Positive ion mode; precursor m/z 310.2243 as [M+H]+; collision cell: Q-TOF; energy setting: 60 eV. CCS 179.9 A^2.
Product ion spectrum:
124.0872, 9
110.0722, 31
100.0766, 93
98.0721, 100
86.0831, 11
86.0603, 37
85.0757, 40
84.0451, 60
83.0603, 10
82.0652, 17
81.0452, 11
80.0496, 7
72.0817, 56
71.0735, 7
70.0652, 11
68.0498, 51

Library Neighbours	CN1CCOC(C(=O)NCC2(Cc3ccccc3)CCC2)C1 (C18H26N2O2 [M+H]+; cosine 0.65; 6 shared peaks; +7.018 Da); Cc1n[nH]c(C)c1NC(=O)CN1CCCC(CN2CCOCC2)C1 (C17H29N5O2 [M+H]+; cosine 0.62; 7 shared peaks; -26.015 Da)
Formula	C15H27N5O2
Precursor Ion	C15H28N5O2+
Fragments	100.0766 C5H10NO+; 98.0721 C4H8N3+; 84.0451 C4H6NO+; 72.0817 C4H10N+; 68.0498 C4H6N+
Smiles	Cc1cc(NC(=O)CN(C)C2CNCC2O)n(C(C)(C)C)n1
